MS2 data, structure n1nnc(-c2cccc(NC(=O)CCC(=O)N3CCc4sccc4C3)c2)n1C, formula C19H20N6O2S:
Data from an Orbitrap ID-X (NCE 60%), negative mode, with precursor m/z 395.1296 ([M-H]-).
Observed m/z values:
41.9981/4 "CNO-", 98.0242/3 "C4H4NO2-", 104.0375/7, 117.0453/13, 131.0483/100, 146.0718/7, 158.0354/23, 171.0558/4 "C10H7N2O-", 174.0778/4 "C8H8N5-", 184.0510/18, 200.0822/3
